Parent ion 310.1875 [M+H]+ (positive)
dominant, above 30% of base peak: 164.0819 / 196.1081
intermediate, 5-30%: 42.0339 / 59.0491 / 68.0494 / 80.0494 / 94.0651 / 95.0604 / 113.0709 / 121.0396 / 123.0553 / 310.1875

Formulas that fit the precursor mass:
C14H23N5O3 (+0.4 ppm), C12H25F2N5S (+1.1 ppm), C9H24ClN9O (+3.2 ppm), C11H24FN5O4 (-3.3 ppm), C12H28N3O4P (-4.9 ppm); 7 CHNOPSFCl formulas within 5 ppm
Anyone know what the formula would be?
C14H23N5O3
Note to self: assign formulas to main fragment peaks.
196.1081 C9H14N3O2+, 164.0819 C8H10N3O+, 68.0494 C4H6N+
Sum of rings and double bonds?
6
Assigned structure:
COCCn1nc(C)c(NC(=O)N2CCNC(=O)C2C)c1C
Which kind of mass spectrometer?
Orbitrap ID-X, MSn scans merged into one pseudo-MS2
Collision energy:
stepped or merged NCE 20/30/40/60
